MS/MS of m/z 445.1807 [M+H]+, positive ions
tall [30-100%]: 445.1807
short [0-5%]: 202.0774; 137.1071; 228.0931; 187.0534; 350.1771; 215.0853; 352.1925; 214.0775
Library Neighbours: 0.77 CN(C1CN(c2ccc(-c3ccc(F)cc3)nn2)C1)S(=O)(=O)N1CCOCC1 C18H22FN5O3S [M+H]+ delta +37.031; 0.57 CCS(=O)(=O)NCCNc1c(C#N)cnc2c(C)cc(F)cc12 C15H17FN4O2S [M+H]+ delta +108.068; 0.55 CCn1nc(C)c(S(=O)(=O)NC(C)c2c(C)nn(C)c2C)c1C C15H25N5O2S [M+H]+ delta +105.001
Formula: C21H25FN6O2S
Fragments: 202.0774 C11H9FN3+
Smiles: CCn1nc(C)c(S(=O)(=O)N(C)C2CN(c3ccc(-c4ccc(F)cc4)nn3)C2)c1C
Instrument: Orbitrap ID-X
Collision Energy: 20% (normalized)
